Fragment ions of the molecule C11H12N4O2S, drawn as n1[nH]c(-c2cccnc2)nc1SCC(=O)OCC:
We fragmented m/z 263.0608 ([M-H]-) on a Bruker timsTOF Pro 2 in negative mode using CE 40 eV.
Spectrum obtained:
84.987 273 C2HN2S-
120.998 307
145.051 89 C7H5N4-
148.009 999
161.017 240
176.015 328
189.024 947 C8H5N4S-
217.020 207 C9H5N4OS-
Collision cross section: 159.2
